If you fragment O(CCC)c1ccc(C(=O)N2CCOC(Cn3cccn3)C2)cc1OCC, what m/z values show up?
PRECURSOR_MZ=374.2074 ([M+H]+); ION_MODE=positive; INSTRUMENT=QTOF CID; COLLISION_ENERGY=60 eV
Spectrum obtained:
+++ (30-100%): 137.025 / 109.029
++ (5-30%): 165.056 / 81.035
+ (0-5%): 107.013
Collision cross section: 196.5
